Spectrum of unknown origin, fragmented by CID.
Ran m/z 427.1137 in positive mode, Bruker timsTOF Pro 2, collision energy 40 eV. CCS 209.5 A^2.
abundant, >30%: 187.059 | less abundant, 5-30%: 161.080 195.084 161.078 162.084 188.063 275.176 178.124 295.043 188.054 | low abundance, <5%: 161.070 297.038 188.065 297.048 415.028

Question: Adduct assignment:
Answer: [M+Na]+
Question: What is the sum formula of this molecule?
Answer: C18H18F2N6OS
Question: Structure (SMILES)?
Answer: n1c(NC(=O)NCc2nnc3n2CCC3)sc(Cc2ccc(F)cc2F)c1C
